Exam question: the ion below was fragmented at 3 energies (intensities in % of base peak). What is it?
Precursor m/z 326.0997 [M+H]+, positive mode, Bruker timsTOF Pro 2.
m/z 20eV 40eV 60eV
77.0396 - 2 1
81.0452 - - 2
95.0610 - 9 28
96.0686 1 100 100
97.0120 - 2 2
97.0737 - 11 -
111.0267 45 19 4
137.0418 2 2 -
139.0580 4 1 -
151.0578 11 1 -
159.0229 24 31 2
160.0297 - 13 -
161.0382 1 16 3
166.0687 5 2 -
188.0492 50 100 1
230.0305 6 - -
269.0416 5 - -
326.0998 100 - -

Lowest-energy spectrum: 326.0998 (C14H20N3O2S2+) on top. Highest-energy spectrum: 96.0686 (C5H8N2+) on top.
FORMULA: C14H19N3O2S2
SMILES: c1(S(=O)(=O)N2CCc3sccc3C2CC)cnn(C)c1C
NAME: 4-({4-ethyl-4H,5H,6H,7H-thieno[3,2-c]pyridin-5-yl}sulfonyl)-1,5-dimethyl-1H-pyrazole
